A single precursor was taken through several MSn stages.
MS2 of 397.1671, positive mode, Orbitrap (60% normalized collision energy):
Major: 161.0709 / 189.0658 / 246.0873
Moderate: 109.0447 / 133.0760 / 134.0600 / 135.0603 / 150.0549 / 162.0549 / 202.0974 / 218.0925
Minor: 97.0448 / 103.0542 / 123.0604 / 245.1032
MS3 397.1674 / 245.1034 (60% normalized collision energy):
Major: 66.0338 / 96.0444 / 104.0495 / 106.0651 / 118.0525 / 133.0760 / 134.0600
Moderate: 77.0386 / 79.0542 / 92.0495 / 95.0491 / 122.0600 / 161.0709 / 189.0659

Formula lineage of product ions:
C21H22FN4O3+, minus C9H9FO gives C12H13N4O2+
What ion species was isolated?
[M+H]+
Elemental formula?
C21H21FN4O3
Which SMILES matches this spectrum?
c1(=O)c2c(CC)c(C(=O)N3CCC3c3cccc(F)c3)cnc2n(C)c(=O)n1C
